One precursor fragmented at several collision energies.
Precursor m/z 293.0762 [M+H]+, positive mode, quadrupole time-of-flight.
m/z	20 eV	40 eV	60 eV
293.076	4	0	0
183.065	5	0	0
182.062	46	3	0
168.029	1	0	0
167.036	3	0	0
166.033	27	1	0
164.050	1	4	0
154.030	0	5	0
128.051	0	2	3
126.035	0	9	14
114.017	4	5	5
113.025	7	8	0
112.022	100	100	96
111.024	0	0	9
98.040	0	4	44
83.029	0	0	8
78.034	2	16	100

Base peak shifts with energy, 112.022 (C5H6NS+) first, then 78.034 (C5H4N+) at the top of the ramp.
1. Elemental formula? C14H13FN2O2S
2. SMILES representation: O=C(CCSc1ccccn1)Nc1cc(F)ccc1O
